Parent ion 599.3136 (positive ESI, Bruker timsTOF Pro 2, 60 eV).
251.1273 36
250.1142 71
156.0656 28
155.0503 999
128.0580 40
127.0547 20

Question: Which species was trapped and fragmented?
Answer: [2M+H]+
Question: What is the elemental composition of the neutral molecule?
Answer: C18H21NO3
Question: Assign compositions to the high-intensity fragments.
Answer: 155.0503 C11H7O+
Question: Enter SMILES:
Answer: COCC1(O)CCN(C(=O)c2ccc3ccccc3c2)CC1
